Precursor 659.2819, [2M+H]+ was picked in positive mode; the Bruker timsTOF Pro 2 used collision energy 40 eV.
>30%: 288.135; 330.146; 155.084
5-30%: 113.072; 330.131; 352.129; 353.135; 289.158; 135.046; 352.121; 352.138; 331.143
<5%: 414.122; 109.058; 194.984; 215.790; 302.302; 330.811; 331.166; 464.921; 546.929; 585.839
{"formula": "C17H19N3O4", "precursor_ion": "C34H39N6O8+", "fragments": "330.146 C17H20N3O4+, 288.135 C15H18N3O3+, 113.072 C5H9N2O+", "groups": "amide, methoxy, benzene ring, piperazine", "smiles": "COc1ccccc1-c1cc(C(=O)N2CCN(C(C)=O)CC2)no1", "name": "1-{4-[5-(2-methoxyphenyl)-1,2-oxazole-3-carbonyl]piperazin-1-yl}ethan-1-one"}
